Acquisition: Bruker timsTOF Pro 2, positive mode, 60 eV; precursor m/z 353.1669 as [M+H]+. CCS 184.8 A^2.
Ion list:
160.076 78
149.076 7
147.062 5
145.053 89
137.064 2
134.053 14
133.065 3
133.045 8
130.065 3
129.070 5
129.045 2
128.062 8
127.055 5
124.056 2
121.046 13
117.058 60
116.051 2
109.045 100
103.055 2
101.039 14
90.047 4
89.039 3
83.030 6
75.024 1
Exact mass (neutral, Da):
352.1587
What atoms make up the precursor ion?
C21H22FN2O2+
Major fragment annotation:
160.076 C10H10NO+; 145.053 C9H7NO+; 134.053 C9H7F+; 133.045 C9H6F+; 128.062 C10H8+; 121.046 C8H6F+; 117.058 C8H7N+; 109.045 C7H6F+
Note: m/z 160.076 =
C10H10NO+
Determine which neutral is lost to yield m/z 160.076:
C11H12FNO
Which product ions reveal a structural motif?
109.045 = fluorobenzyl
Q: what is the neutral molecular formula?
C21H21FN2O2
Index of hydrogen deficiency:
12
Present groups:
amide; methoxy; benzene ring; indole; aryl fluoride
Connectivity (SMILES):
COc1ccc2[nH]cc(CC(=O)NCC3(c4ccccc4F)CC3)c2c1
